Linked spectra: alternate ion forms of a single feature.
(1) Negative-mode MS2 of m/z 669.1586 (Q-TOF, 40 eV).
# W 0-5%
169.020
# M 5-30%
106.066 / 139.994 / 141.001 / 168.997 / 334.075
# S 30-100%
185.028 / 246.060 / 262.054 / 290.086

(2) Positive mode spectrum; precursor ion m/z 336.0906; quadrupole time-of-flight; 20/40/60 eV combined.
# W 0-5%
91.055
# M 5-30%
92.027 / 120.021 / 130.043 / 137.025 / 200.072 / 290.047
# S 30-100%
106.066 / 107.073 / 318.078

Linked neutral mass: 335.0829 from 669.1586 as [2M-H]-, 335.0833 from 336.0906 as [M+H]+
Formula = C16H17NO5S
Fragments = from the [M+H]+ precursor, 318.078 C16H16NO4S+; 290.047 C14H12NO4S+; 120.021 C7H4O2+; 107.073 C7H9N+; 106.066 C7H8N+
Smiles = CCOc1ccc(S(=O)(=O)Nc2ccc(C)cc2)cc1C(=O)O
